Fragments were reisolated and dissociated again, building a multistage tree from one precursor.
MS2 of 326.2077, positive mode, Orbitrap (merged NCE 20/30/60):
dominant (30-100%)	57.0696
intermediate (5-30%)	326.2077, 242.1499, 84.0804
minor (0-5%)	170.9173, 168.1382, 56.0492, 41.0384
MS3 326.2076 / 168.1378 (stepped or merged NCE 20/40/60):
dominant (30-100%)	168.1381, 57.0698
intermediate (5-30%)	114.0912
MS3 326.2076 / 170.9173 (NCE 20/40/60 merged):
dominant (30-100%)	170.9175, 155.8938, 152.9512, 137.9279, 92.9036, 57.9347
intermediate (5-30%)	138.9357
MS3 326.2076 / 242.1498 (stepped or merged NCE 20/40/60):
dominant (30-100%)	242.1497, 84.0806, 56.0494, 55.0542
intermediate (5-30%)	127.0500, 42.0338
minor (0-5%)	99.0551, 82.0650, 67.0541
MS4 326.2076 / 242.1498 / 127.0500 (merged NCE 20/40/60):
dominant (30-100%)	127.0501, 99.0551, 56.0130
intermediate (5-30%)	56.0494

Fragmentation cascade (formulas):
C16H28N3O4+, minus C6H10N2O3 gives C10H18NO+
C16H28N3O4+, minus C5H8O gives C11H20N3O3+, minus C6H13NO gives C5H7N2O2+
Fragmented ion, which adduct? [M+H]+. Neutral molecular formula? C16H27N3O4. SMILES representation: COCCN1C(=O)CN(C2CCN(C(=O)C(C)(C)C)CC2)C1=O. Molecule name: 1-[1-(2,2-dimethylpropanoyl)piperidin-4-yl]-3-(2-methoxyethyl)imidazolidine-2,4-dione.
